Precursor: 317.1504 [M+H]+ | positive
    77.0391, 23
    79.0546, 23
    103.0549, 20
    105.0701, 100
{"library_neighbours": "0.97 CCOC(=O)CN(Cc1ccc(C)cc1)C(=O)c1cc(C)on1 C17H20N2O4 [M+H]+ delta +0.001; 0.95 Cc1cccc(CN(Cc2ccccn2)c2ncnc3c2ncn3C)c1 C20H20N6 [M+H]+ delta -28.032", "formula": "C17H20N2O4", "precursor_ion": "C17H21N2O4+", "smiles": "c1cc(C)ccc1CN1CC(C(=O)NC2(C(=O)O)CC2)CC1=O", "instrument": "Bruker timsTOF Pro 2", "collision_energy": "60 eV", "ccs": "173.0"}
